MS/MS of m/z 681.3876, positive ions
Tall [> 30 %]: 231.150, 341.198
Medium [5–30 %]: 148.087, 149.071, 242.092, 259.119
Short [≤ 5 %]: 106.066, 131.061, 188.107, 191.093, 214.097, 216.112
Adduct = [2M+H]+
Formula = C19H24N4O2
Fragments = 341.198 C19H25N4O2+, 242.092 C13H12N3O2+, 231.150 C14H19N2O+, 149.071 C8H9N2O+, 148.087 C8H10N3+
Groups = amide, aniline nitrogen, benzene ring
Name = N-cyclohexyl-4-{[(5-cyclopropyl-1,2,4-oxadiazol-3-yl)methyl]amino}benzamide
Smiles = C(=O)(NC1CCCCC1)c1ccc(NCc2noc(C3CC3)n2)cc1
Instrument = Bruker timsTOF Pro 2
Collision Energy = 60 eV
Ccs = 270.8
